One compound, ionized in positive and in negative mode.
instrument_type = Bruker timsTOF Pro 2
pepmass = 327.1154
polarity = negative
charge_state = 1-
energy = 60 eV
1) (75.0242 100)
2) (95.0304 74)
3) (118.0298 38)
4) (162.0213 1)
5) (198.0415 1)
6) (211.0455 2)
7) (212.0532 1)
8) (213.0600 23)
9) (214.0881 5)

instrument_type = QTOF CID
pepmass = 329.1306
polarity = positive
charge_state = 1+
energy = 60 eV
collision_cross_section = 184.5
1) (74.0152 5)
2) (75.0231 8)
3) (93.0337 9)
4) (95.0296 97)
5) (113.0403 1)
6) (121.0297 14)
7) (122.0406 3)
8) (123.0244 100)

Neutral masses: 328.1227 from 327.1154 as [M-H]-, 328.1233 from 329.1306 as [M+H]+.
- What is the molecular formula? C18H17FN2O3
- Major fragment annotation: from the [M-H]- precursor, 213.0600 C13H8FNO-; 118.0298 C7H4NO-; 95.0304 C6H4F-; 75.0242 C6H3-
- Can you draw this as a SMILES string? O=C(Nc1ccc(C(=O)N2CCOCC2)cc1)c1cccc(F)c1
